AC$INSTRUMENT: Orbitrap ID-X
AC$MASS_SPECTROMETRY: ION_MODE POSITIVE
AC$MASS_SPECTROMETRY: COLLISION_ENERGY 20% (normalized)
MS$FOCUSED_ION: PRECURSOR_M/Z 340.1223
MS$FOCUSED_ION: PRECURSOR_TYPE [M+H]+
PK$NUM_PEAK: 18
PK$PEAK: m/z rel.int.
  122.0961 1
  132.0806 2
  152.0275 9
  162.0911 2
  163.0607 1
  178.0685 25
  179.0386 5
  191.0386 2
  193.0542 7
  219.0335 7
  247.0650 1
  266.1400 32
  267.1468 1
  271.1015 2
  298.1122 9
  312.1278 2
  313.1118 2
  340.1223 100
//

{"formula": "C17H17N5OS", "smiles": "Cc1ccc(C)c(NC(=O)CSc2ncnc3nc(C)ncc23)c1"}
